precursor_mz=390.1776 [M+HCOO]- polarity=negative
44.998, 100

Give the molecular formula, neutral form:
C17H23N5O3
Double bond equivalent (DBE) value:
9
Can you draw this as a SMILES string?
CCCOc1nccnc1N1CCC(NC(=O)NCc2ccco2)C1
Exam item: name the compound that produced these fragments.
1-[(FURAN-2-YL)METHYL]-3-[1-(3-PROPOXYPYRAZIN-2-YL)PYRROLIDIN-3-YL]UREA
Instrument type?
Orbitrap ID-X
CE:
60% (normalized)
